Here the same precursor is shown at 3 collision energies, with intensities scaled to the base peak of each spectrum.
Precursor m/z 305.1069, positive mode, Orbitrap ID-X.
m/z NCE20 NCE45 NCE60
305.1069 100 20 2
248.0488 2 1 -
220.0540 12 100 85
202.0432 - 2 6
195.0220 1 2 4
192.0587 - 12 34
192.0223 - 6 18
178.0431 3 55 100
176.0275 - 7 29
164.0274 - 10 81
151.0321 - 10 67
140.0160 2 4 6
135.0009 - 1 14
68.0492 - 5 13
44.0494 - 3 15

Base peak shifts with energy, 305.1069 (C14H17N4O2S+) first, then 178.0431 (C8H8N3S+) at the top of the ramp.
How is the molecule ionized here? [M+H]+
What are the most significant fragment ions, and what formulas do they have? 220.0540 C10H10N3OS+, 192.0587 C9H10N3S+, 192.0223 C8H6N3OS+, 178.0431 C8H8N3S+, 176.0275 C8H6N3S+, 164.0274 C7H6N3S+, 135.0009 C6H3N2S+, 68.0492 C4H6N+
Best-fit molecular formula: C14H16N4O2S
Connectivity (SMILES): O=C(NC1CC1)C1CN(c2ncnc3sccc23)CCO1
